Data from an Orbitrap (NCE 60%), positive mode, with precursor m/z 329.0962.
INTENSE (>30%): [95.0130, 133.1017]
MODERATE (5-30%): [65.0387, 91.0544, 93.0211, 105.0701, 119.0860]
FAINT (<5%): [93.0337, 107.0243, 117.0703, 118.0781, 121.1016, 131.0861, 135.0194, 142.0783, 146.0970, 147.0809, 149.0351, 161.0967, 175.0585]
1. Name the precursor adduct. [M+H]+
2. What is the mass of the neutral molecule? 328.0882
3. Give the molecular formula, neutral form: C17H16N2O3S
4. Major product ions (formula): 133.1017 C10H13+; 119.0860 C9H11+; 105.0701 C8H9+
5. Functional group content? ketone; thioether; benzene ring; furan
6. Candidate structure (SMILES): Cc1cc(C)c(C(=O)CSc2nnc(-c3ccco3)o2)c(C)c1
